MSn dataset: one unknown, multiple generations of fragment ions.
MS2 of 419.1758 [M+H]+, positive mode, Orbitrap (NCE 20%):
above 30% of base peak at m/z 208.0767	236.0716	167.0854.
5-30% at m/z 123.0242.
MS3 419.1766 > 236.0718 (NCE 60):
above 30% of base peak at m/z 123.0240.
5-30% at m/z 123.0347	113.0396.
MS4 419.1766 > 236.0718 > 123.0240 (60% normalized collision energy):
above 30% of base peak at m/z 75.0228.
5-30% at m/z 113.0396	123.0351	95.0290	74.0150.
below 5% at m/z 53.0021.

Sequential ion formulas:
C25H24FN2O3+ -(C13H13N)-> C12H11FNO3+ -(C5H7NO2)-> C7H4FO+
1. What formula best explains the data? C25H23FN2O3
2. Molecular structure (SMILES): c1(F)ccc(C(=O)N2CC(O)CC2C(=O)NCc2ccc(-c3ccccc3)cc2)cc1
